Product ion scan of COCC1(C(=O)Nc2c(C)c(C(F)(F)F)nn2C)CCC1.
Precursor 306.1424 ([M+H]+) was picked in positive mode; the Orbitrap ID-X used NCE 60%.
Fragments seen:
(186.0473,15) / (99.0802,4) / (95.0489,2) / (69.0695,4) / (67.0539,100) / (65.0383,6) / (45.0333,16) / (41.0384,4)
